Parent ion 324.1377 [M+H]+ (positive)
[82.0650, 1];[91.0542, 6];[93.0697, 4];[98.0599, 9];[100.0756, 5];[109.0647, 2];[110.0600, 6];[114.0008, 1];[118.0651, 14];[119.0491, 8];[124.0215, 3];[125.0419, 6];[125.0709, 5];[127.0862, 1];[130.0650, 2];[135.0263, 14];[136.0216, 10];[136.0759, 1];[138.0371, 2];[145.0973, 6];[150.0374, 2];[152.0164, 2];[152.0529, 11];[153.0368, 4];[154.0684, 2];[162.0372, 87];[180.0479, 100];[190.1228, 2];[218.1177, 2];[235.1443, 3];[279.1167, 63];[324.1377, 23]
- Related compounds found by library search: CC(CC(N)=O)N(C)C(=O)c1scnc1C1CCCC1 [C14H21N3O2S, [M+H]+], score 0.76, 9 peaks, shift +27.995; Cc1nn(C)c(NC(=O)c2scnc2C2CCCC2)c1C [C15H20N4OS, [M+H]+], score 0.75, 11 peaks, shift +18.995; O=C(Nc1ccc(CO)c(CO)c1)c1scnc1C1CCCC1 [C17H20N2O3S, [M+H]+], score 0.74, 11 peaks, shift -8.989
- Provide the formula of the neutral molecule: C15H21N3O3S
- Compound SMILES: NC(=O)C1(O)CCN(C(=O)c2scnc2C2CCCC2)CC1
- Instrument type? Orbitrap ID-X
- Which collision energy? NCE 45%
